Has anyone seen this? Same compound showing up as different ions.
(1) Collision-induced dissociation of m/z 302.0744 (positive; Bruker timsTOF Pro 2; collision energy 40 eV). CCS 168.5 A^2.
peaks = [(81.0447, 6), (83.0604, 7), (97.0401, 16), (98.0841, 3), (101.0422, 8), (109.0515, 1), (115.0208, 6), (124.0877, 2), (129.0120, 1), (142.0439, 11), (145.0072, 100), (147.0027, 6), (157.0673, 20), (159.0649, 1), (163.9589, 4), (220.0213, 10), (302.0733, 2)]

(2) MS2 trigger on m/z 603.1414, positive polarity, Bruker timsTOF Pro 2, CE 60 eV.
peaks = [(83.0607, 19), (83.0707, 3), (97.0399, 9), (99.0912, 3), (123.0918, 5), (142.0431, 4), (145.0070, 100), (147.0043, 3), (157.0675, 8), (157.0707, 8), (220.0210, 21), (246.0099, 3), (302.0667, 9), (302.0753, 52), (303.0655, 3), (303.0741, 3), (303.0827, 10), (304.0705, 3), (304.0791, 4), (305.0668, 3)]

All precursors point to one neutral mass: 301.0671 from 302.0744 as [M+H]+, 301.0671 from 603.1414 as [2M+H]+.
- Based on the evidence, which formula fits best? C10H15N5O2S2
- Identify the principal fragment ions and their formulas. from the [2M+H]+ precursor, 220.0210 C6H10N3O2S2+; 145.0070 C4H5N2O2S+; 142.0431 C5H8N3S+; 83.0607 C4H7N2+
- Predicted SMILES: Cn1cc(S(=O)(=O)Nc2nnc(C(C)(C)C)s2)cn1
